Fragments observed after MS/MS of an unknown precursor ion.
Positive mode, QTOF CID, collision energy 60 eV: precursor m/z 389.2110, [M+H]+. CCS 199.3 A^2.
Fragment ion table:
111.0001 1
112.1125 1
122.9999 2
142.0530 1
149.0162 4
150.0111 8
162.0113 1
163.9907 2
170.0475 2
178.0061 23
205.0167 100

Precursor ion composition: C21H30ClN4O+
List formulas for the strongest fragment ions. 205.0167 C10H6ClN2O+
What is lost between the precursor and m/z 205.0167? C11H24N2
Neutral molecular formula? C21H29ClN4O
How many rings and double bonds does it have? 9
Structure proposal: CC(C)(C)n1cc(C(=O)NCCC2CCCNC2)c(-c2ccccc2Cl)n1
